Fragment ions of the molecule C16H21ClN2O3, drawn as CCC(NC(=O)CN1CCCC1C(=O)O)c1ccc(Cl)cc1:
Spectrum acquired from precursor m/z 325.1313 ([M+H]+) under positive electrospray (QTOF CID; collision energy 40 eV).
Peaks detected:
125.0158  1000 [C7H6Cl+] / 128.0711  283 [C6H10NO2+] / 100.0763  217 [C5H10NO+] / 153.0472  120 [C9H10Cl+] / 127.0868  94 [C6H11N2O+] /
82.0661  45 [C5H8N+] / 99.0927  30 [C5H11N2+]
Ion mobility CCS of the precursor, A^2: 180.8
